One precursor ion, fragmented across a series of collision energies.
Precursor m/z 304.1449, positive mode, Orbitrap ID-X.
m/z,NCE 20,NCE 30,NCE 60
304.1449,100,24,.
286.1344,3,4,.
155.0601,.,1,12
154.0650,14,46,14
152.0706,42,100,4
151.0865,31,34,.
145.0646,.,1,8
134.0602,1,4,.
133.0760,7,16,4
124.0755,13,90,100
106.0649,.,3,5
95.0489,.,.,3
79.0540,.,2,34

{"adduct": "[M+H]+", "formula": "C19H17N3O", "smiles": "CCc1ccc(C(=O)NN=Cc2cccc3ccccc23)nc1"}
